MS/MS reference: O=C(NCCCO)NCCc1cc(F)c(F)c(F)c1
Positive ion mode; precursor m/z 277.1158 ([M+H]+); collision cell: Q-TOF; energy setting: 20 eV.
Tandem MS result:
76.0757:100[C3H10NO+] 159.0420:9[C8H6F3+] 176.0686:16[C8H9F3N+] 259.1052:21[C12H14F3N2O+] 277.1165:13[C12H16F3N2O2+]
